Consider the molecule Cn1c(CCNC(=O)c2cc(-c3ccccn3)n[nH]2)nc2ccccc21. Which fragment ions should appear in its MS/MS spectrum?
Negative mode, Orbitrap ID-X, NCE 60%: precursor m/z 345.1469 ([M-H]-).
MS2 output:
# ProductMz intensity
41.9980 100
130.0529 17
144.0560 64
145.0764 18
187.0616 8
